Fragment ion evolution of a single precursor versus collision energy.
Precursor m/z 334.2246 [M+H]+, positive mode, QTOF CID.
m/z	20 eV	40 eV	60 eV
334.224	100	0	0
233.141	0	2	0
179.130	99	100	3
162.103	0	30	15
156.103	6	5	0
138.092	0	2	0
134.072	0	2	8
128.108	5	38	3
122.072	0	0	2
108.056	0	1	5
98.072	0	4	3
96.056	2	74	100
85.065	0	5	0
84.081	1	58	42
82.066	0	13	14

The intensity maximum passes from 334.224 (C17H28N5O2+) at low energy to 96.056 (C4H6N3+) at high energy.
{"fragments": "179.130 C9H15N4+, 162.103 C9H12N3+, 128.108 C7H14NO+, 96.056 C4H6N3+, 84.081 C5H10N+, 82.066 C5H8N+", "formula": "C17H27N5O2", "smiles": "CC(C)(C)C(=O)NC(C)C(=O)N1CCC(Nc2cccnn2)CC1"}
